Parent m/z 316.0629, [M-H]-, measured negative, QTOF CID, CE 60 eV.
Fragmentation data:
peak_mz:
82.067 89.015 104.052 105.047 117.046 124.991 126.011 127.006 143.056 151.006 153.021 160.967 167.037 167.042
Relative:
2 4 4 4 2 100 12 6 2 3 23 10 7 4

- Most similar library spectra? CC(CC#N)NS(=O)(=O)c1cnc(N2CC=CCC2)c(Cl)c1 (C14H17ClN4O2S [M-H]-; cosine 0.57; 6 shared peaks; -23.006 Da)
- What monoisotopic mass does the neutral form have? 317.0698
- What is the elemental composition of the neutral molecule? C13H17Cl2N3O2
- Precursor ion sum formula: C13H16Cl2N3O2-
- In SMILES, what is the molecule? CCC(C(=O)O)N1CCN(c2ncc(Cl)cc2Cl)CC1
